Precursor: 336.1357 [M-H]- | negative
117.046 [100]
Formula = C19H19N3O3
Precursor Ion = C19H18N3O3-
Fragments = 117.046 C7H5N2-
Smiles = O=C(CCn1cnc2ccccc21)NC(Cc1ccccc1)C(=O)O
Instrument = Bruker timsTOF Pro 2
Collision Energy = 60 eV
Ccs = 185.8
